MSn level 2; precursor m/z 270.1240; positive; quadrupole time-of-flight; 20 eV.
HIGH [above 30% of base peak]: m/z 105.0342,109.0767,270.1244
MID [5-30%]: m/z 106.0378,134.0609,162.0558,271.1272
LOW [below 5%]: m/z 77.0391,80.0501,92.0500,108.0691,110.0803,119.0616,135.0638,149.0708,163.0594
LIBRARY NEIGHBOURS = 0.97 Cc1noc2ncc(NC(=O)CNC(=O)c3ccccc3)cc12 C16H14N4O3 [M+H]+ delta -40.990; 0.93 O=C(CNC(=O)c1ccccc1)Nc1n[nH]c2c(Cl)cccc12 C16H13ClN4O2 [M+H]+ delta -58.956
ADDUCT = [M+H]+
FORMULA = C15H15N3O2
FRAGMENTS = 162.0558 C9H8NO2+, 134.0609 C8H8NO+, 109.0767 C6H9N2+, 105.0342 C7H5O+, 77.0391 C6H5+
SMILES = O=C(CNC(=O)c1ccccc1)NCc1ccncc1
